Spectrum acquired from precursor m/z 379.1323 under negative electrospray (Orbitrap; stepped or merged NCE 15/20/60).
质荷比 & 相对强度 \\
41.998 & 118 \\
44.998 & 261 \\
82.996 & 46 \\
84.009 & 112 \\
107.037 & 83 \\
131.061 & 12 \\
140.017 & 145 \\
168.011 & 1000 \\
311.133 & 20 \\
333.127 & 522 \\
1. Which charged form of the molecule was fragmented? [M+HCOO]-
2. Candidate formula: C17H22N2O3S
3. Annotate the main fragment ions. 333.127 C17H21N2O3S-, 168.011 C7H6NO2S-, 140.017 C6H6NOS-
4. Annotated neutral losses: CH2O2 (formic acid from the adduct) to 333.127
5. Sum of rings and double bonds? 8
6. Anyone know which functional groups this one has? alcohol; urea; benzene ring; thiophene
7. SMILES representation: CCCCOc1ccc(NC(=O)NCC(O)c2cccs2)cc1
